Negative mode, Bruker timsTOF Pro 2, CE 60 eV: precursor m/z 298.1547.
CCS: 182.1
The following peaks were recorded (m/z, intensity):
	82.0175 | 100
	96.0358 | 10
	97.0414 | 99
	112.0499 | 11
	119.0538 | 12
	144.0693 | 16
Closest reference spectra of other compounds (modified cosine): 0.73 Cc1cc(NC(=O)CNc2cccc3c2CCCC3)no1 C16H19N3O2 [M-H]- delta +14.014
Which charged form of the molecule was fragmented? [M-H]-
If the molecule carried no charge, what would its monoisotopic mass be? 299.1634
What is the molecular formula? C17H21N3O2
Annotate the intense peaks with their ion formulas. 144.0693 C9H8N2-; 97.0414 C4H5N2O-; 82.0175 C3H2N2O-
SMILES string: C(=O)(Nc1cc(C)on1)C(C)Nc1cccc2c1CCCC2
